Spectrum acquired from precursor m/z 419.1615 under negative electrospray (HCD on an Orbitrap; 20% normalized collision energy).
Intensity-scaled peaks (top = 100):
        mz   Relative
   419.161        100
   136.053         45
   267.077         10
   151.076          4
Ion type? [M-H]-. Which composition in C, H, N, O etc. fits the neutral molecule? C24H24N2O5. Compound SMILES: COc1ccc(CC(=O)Nc2ccc3c(c2)CN(C(=O)c2ccco2)CC3)cc1OC.
